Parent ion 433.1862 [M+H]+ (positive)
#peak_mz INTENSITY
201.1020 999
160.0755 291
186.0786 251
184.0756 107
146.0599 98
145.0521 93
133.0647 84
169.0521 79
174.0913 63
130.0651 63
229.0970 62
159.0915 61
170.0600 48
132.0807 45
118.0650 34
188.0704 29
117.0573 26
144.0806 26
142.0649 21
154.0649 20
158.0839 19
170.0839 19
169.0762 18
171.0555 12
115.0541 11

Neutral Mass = 432.1798
Candidate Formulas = C10H26F5N8O3P (+0.8 ppm), C18H31F3O6S (-1.0 ppm), C24H24N4O4 (-1.9 ppm), C17H37O6PS2 (+4.6 ppm), C17H21F5N8 (-4.7 ppm); 87 CHNOPSFCl formulas within 5 ppm
Formula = C24H24N4O4
Fragments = 229.0970 C13H13N2O2+; 201.1020 C12H13N2O+; 186.0786 C11H10N2O+; 184.0756 C12H10NO+; 174.0913 C11H12NO+; 169.0521 C11H7NO+; 160.0755 C10H10NO+; 130.0651 C9H8N+
Class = Organic acids and derivatives / Carboxylic acids and derivatives
Smiles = COc1ccc(-c2n[nH]c(C)c2CC(=O)NC(Cc2c[nH]c3ccccc23)C(=O)O)cc1
Instrument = Orbitrap ID-X
Collision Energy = NCE 60%
